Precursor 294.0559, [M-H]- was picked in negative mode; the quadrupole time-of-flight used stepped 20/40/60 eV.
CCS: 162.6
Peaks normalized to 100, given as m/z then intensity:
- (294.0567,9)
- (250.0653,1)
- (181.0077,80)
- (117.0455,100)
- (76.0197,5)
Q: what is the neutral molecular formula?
C12H13N3O4S
Structure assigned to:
1-[(5-cyano-6-methylpyridin-3-yl)sulfonyl]pyrrolidine-2-carboxylic acid
In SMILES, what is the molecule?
Cc1ncc(S(=O)(=O)N2CCCC2C(=O)O)cc1C#N
